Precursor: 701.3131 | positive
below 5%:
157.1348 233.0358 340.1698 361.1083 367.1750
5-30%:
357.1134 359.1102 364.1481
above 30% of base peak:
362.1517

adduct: [2M+Na]+
formula: C16H25N3O3S
rdbe: 6
smiles: CCNC(=O)c1cc(NC(=O)NCC2(CCOC)CC2)c(C)s1
instrument: Bruker timsTOF Pro 2
collision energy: 20/40/60 eV combined
ccs: 252.2
